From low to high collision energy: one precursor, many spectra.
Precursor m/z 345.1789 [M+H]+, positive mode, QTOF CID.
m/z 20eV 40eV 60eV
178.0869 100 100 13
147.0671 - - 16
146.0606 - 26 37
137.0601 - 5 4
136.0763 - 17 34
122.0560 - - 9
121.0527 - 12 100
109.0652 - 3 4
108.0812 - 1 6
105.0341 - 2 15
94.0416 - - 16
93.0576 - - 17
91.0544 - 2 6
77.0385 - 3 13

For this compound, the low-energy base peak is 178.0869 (C10H12NO2+) and the high-energy base peak is 121.0527 (C7H7NO+).
Assign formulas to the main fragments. 178.0869 C10H12NO2+; 146.0606 C9H8NO+; 121.0527 C7H7NO+; 93.0576 C6H7N+; 77.0385 C6H5+
Neutral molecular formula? C17H23F3N2O2
Annotated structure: COc1ccc(CNC2CCCC(C(F)(F)F)C2)cc1NC(C)=O
